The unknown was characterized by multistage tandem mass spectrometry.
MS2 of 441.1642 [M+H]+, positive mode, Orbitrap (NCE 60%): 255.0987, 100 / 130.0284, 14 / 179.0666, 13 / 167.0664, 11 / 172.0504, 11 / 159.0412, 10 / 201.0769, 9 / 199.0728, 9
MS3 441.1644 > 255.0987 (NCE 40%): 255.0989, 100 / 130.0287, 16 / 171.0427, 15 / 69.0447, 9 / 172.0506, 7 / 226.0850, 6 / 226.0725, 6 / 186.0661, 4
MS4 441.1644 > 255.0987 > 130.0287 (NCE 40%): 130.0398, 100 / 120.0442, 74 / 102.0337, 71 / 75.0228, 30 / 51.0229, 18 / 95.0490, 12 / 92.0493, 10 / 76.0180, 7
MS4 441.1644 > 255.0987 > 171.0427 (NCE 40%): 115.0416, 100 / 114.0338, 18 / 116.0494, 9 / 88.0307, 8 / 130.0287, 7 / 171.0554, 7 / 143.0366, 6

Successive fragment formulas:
C22H20F3N6O+ -(C10H9F3)-> C12H11N6O+ -(C4H7N5)-> C8H4NO+
- Provide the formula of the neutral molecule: C22H19F3N6O
- What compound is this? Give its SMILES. Cn1c(-c2n[nH]c(=O)c3ccccc23)nnc1N1CCC(c2ccc(C(F)(F)F)cc2)C1
